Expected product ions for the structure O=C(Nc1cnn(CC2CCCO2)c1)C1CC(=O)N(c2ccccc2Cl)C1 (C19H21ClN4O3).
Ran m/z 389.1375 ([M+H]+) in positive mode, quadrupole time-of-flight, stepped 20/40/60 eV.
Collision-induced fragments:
67.055	2
77.039	6
85.065	9
138.067	6
140.027	78
166.062	5
168.114	9
222.124	40
250.119	32
389.139	100
CCS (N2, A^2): 197.6
